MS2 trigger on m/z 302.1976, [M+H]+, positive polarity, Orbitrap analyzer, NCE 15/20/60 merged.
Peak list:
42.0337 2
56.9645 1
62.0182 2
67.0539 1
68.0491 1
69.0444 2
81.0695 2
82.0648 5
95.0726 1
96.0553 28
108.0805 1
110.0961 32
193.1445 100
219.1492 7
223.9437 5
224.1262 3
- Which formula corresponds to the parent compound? C16H23N5O
- Best-matching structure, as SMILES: Cc1cccnc1OCC1CCN(Cc2nncn2C)CC1
